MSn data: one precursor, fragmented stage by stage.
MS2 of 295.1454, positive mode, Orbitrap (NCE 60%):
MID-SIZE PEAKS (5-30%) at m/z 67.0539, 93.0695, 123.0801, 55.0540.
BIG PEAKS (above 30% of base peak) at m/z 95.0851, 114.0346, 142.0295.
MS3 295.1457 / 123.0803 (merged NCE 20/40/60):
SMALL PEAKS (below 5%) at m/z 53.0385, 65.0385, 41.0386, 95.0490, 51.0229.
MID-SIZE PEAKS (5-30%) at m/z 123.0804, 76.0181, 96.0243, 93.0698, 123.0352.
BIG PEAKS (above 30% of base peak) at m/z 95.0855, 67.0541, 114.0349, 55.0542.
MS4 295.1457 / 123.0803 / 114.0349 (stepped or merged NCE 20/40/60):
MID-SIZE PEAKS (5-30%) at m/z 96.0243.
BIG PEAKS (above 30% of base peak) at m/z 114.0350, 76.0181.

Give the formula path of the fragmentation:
C15H20FN2O3+, minus C7H9FN2O2 gives C8H11O+
adduct: [M+H]+
formula: C15H19FN2O3
smiles: COC(=O)C1CCCCC1(C)NC(=O)c1ccc(F)cn1
